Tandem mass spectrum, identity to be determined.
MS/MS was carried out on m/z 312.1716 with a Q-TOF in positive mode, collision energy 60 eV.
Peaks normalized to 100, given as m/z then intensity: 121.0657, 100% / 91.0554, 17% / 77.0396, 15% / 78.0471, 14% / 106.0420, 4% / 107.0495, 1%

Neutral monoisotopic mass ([M+H]+): 312.1716 - 1.0073 = 311.1643 Da
Candidates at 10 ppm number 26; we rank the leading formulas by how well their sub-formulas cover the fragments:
C15H22FN3O3 -0.6 ppm, 100%
C11H21N9S +0.8 ppm, 100%
C16H26NO3P -2.3 ppm, 100%
C18H21N3O2 +3.0 ppm, 100%
C13H22ClN7 +5.8 ppm, 100%
Equally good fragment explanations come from C18H21N3O2 and C11H21N9S. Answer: C18H21N3O2, with +3.0 ppm error and RDBE 10.
Key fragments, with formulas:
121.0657 C8H9O+, loss of C10H13N3O; methoxybenzyl
91.0554 C7H7+, loss of C11H15N3O2; benzyl/tropylium
78.0471 C6H6+, loss of C12H16N3O2
77.0396 C6H5+, loss of C12H17N3O2; phenyl
Compound: COc1ccc(Cn2ccc(NC(=O)C3C4CCCC43)n2)cc1; Formula: C18H21N3O2
